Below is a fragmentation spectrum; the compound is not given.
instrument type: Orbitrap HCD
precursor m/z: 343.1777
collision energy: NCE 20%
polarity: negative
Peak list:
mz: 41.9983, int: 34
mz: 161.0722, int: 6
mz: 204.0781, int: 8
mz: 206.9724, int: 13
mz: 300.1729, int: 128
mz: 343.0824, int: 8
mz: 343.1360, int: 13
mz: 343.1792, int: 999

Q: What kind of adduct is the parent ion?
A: [M-H]-
Q: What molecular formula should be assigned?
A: C18H24N4O3
Q: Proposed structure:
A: CC1(c2cccc(NC(=O)CCC3CCNCC3)c2)NC(=O)NC1=O
